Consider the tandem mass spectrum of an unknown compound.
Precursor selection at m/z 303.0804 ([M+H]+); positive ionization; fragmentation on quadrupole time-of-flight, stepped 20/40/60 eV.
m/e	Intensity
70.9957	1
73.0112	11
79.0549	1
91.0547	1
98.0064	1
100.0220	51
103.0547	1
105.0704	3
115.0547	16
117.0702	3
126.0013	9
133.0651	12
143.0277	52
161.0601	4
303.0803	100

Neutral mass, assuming [M+H]+: 303.0804 - 1.0073 = 302.0731 Da.
59 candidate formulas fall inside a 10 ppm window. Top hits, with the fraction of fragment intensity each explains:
C7H16ClFN6O2S +1.1 ppm, 93%
C12H15FN2O4S -1.8 ppm, 99%
C15H14N2O3S +2.0 ppm, 99%
C10H15ClN6OS +4.9 ppm, 99%
C9H15N6O2PS +5.4 ppm, 99%
Tied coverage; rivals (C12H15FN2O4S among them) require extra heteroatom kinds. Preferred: C15H14N2O3S, +2.0 ppm, RDBE 10.
My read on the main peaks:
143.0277 C5H7N2OS+, loss of C10H8O2
133.0651 C9H9O+, loss of C6H6N2O2S
126.0013 C5H4NOS+, loss of C10H11NO2
115.0547 C9H7+, loss of C6H8N2O3S
100.0220 C4H6NS+, loss of C11H9NO3
Substructures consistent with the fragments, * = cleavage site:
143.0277 *NC(=O)c1scnc1C
126.0013 *C(=O)c1scnc1C
115.0547 *C1CC(*)c2ccccc21
100.0220 *c1scnc1C
ID: Cc1ncsc1C(=O)NC1CC(C(=O)O)c2ccccc21  FORMULA: C15H14N2O3S
